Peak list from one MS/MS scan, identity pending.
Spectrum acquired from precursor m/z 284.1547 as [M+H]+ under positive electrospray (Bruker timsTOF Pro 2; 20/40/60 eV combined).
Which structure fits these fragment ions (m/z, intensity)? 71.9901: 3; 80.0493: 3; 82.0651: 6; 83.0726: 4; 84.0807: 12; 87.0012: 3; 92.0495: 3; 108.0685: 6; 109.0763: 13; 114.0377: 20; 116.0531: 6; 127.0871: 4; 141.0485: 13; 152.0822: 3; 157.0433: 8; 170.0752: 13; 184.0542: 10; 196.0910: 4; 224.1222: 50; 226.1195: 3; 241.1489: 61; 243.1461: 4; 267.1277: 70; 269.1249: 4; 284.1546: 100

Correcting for [M+H]+, the parent compound comes out at 284.1547 - 1.0073 = 283.1474 Da.
Candidates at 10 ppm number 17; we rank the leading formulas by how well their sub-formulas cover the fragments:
C12H21N5OS +2.6 ppm, 95%
C11H23ClFN3O2 +4.0 ppm, 64%
C12H27ClNO2P +2.2 ppm, 44%
C10H23FN3O3P +4.7 ppm, 32%
C9H22FN5O2S -1.4 ppm, 18%
Taking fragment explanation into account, C12H21N5OS ranks highest (+2.6 ppm; RDBE 5).
Assign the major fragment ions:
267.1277 C12H19N4OS+, loss of ammonia (H3N)
241.1489 C11H21N4S+, loss of isocyanic acid (CHNO)
224.1222 C11H18N3S+, loss of CH4N2O
170.0752 C7H12N3S+, loss of C5H10N2O
141.0485 C6H9N2S+, loss of C6H13N3O
109.0763 C6H9N2+, loss of C6H13N3OS
108.0685 C6H8N2+, loss of C6H14N3OS
84.0807 C5H10N+, loss of C7H12N4OS; tetrahydropyridinium (piperidine type)
82.0651 C5H8N+, loss of C7H14N4OS
For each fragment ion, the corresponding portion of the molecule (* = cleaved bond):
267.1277 *C(=O)N1CCCC(Nc2nc(C(C)(C)C)ns2)C1
241.1489 *N1CCCC(Nc2nc(C(C)(C)C)ns2)C1
224.1222 *CCCC(C*)Nc1nc(C(C)(C)C)ns1
170.0752 *C(*)Nc1nc(C(C)(C)C)ns1
Confirmed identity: 3-[(3-tert-butyl-1,2,4-thiadiazol-5-yl)amino]piperidine-1-carboxamide, C12H21N5OS, CC(C)(C)c1nsc(NC2CCCN(C(N)=O)C2)n1
